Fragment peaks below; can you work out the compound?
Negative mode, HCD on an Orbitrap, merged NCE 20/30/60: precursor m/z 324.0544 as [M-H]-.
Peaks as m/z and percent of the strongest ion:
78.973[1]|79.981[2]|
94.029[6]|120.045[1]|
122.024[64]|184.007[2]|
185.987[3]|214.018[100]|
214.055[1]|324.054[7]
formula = C14H15NO6S
smiles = O=C(O)C1C=CC(NS(=O)(=O)c2ccc3c(c2)OCCO3)C1
